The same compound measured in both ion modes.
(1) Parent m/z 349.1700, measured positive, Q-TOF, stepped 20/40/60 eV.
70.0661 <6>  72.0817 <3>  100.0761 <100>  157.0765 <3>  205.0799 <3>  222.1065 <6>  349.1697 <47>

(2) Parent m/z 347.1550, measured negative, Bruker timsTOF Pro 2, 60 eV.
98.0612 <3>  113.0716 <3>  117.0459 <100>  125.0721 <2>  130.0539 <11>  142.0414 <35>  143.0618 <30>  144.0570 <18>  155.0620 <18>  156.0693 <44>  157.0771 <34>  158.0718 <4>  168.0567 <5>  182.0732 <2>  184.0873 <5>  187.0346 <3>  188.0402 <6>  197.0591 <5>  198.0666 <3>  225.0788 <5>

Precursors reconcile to 348.1627 from 349.1700 as [M+H]+; 348.1623 from 347.1550 as [M-H]-.
- Which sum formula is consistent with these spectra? C17H24N4O2S
- Exercise: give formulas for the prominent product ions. from the [M-H]- precursor, 157.0771 C10H9N2-; 156.0693 C10H8N2-; 143.0618 C9H7N2-; 142.0414 C8H4N3-; 117.0459 C7H5N2-
- SMILES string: CSCCC(NC(=O)C1COCCN1C)c1nc2ccccc2[nH]1
- Which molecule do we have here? N-[1-(1H-1,3-benzodiazol-2-yl)-3-(methylsulfanyl)propyl]-4-methylmorpholine-3-carboxamide
